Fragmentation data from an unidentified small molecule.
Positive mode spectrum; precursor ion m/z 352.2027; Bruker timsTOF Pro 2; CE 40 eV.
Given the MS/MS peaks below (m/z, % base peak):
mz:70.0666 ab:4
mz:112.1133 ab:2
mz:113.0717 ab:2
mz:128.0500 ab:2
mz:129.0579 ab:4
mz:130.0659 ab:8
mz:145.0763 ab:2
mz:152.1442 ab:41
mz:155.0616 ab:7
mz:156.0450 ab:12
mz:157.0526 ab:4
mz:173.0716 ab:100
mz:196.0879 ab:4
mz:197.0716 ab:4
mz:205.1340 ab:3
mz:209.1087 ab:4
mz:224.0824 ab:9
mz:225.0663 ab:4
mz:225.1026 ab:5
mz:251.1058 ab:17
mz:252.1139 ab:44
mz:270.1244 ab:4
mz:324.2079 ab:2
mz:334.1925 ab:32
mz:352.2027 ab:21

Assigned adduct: [M+H]+. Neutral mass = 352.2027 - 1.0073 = 351.1954 Da.
10 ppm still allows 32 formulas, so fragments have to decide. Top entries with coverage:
C18H26FN3O3 -1.1 ppm, 65%
C21H25N3O2 +2.1 ppm, 99%
C16H26ClN7 +4.6 ppm, 76%
C14H22FN9O +6.5 ppm, 90%
C21H25N3O2 (+2.1 ppm, RDBE 11) gives the best fit to the product ions.
Product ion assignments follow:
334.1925 C21H24N3O+, loss of water (H2O)
252.1139 C15H14N3O+, loss of C6H12O
173.0716 C10H9N2O+, loss of C11H17NO
156.0450 C10H6NO+, loss of C11H20N2O
152.1442 C10H18N+, loss of C11H8N2O2
Candidate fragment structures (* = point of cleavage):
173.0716 *NC(=O)c1ccnc2ccccc12
156.0450 *C(=O)c1ccnc2ccccc12
Spectrum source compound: O=C(NC1CCCN(C2CCCCC2)C1=O)c1ccnc2ccccc12, C21H25N3O2.
